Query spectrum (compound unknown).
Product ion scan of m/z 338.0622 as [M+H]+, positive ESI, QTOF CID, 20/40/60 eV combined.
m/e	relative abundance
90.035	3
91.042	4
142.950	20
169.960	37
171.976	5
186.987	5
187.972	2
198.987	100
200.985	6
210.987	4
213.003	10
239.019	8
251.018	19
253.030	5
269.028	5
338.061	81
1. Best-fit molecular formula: C13H16BrN5O
2. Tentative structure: Cc1nc(N2CCC(O)(Cn3ccnn3)C2)ccc1Br
